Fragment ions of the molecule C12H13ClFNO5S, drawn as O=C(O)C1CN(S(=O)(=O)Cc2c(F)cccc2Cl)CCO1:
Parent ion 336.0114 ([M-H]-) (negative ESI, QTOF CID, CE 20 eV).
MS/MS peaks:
Mass;Intensity;Annotation
130.051;0.55;C5H8NO3-
180.022;0.04;
224.049;1.00;
227.989;0.03;C9H7ClNO2S-
252.043;0.03;
272.016;0.86;
292.022;0.10;C11H12ClFNO3S-
336.012;0.93;C12H12ClFNO5S-
CCS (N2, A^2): 167.7
